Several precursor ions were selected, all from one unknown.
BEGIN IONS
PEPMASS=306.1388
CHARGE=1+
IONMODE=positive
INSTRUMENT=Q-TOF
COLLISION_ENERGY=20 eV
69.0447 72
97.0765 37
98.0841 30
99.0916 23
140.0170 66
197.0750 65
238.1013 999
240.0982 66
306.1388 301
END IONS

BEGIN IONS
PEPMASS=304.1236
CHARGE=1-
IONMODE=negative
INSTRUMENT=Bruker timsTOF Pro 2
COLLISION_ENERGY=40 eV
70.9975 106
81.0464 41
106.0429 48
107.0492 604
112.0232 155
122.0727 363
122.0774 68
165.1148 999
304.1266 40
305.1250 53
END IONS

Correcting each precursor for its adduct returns 305.1315 from 306.1388 as [M+H]+; 305.1309 from 304.1236 as [M-H]-.
{"formula": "C14H19N5OS", "fragments": "from the [M+H]+ precursor, 238.1013 C11H16N3OS+; 197.0750 C9H13N2OS+; 140.0170 C6H6NOS+; 97.0765 C5H9N2+; 69.0447 C3H5N2+", "smiles": "Cc1nc(C)c(C(=O)N2CCN(C)C(c3ncc[nH]3)C2)s1", "name": "4-(2,4-dimethyl-1,3-thiazole-5-carbonyl)-2-(1H-imidazol-2-yl)-1-methylpiperazine"}
